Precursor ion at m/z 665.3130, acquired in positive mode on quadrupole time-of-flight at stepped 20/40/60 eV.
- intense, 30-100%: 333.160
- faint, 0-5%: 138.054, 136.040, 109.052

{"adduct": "[2M+H]+", "neutral_mass": "332.1525", "formula": "C21H20N2O2", "groups": "amide; benzene ring; pyridine", "smiles": "Cn1cc(C(=O)NCC(c2ccccc2)c2ccccc2)ccc1=O"}
